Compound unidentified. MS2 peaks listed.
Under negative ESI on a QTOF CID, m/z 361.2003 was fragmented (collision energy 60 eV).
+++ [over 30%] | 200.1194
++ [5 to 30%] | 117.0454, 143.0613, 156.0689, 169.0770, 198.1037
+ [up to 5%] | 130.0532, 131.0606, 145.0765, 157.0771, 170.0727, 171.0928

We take [M-H]-, so the intact neutral weighs 361.2003 + 1.0073 = 362.2076 Da.
formula_candidates=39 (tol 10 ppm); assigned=C22H26N4O; error=-8.5 ppm; rdbe=12
What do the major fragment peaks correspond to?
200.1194 C12H14N3-, loss of C10H11NO
198.1037 C12H12N3-, loss of C10H13NO
170.0727 C10H8N3-, loss of C12H17NO
169.0770 C11H9N2-, loss of C11H16N2O
156.0689 C10H8N2-, loss of C12H17N2O
143.0613 C9H7N2-, loss of C13H18N2O
131.0606 C8H7N2-, loss of C14H18N2O
130.0532 C8H6N2-, loss of C14H19N2O
117.0454 C7H5N2-, loss of C15H20N2O
Fragment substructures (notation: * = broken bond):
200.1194 *N1CCC(c2nc3ccccc3[nH]2)CC1
198.1037 *N1CCC(c2nc3ccccc3[nH]2)CC1
131.0606 *C(*)c1nc2ccccc2[nH]1
130.0532 *C(*)c1nc2ccccc2[nH]1
Matched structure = 4-(1H-1,3-benzodiazol-2-yl)-N-[1-(2-methylphenyl)ethyl]piperidine-1-carboxamide, C22H26N4O, c1ccc(C)c(C(C)NC(=O)N2CCC(c3nc4ccccc4[nH]3)CC2)c1
